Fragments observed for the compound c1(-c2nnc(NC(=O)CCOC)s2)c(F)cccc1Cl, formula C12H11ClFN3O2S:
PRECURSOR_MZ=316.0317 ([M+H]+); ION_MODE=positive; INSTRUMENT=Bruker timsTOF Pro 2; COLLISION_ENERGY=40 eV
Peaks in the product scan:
m/e,intensity %
75.0020,12
143.0062,5
154.9939,5
156.0015,7
171.0128,8
187.9736,18
212.9691,7
229.9956,100
